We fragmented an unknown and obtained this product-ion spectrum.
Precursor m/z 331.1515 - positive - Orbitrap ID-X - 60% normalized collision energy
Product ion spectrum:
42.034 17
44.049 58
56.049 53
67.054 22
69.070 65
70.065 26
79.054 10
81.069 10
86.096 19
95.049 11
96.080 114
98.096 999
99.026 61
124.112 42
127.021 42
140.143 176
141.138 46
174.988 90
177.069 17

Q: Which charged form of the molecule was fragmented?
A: [M+H]+
Q: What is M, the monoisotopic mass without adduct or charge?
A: 330.1436
Q: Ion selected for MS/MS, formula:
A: C15H27N2O2S2+
Q: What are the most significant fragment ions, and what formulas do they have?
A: 174.988 C6H7O2S2+, 140.143 C9H18N+, 98.096 C6H12N+, 96.080 C6H10N+, 69.070 C5H9+
Q: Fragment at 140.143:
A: C9H18N+
Q: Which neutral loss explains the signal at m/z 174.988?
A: C9H20N2
Q: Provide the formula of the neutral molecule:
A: C15H26N2O2S2
Q: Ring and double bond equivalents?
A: 4
Q: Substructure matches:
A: tertiary amine, sulfonamide, piperidine, thiophene
Q: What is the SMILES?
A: CCc1ccc(S(=O)(=O)NCC2CCN(C(C)C)CC2)s1
